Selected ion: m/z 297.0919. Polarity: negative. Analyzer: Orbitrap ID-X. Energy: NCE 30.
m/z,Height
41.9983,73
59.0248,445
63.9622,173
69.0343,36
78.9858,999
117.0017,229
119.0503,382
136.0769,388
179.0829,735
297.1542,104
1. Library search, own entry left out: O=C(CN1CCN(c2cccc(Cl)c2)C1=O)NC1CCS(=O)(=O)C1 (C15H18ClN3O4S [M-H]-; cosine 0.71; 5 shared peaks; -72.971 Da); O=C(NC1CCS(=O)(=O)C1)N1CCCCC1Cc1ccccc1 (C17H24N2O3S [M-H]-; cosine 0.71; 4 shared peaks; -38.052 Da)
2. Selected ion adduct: [M-H]-
3. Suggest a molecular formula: C13H18N2O4S
4. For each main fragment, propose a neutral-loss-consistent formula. 179.0829 C9H11N2O2-, 136.0769 C8H10NO-, 119.0503 C8H7O-, 78.9858 CH3O2S-, 59.0248 CH3N2O-
5. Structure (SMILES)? C1CS(=O)(=O)CC1NC(=O)NCCc1ccc(O)cc1
